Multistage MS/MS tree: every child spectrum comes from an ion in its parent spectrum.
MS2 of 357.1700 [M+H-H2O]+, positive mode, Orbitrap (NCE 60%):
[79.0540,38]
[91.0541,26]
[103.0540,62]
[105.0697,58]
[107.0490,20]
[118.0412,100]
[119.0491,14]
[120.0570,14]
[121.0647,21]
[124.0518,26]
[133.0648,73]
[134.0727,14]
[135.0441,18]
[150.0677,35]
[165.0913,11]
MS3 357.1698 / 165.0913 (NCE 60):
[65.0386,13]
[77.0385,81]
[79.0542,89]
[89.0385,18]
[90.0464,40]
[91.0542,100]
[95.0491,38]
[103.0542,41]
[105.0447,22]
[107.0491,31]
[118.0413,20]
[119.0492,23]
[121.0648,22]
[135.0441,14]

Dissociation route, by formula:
C21H25O5+, minus C11H12O3 gives C10H13O2+
Elemental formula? C21H26O6
Classification: Lignans, neolignans and related compounds
Annotated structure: C=CCc1cc(OC)c(OC(C)C(O)c2ccc(O)c(OC)c2)c(OC)c1
Which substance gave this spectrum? Myrislignan
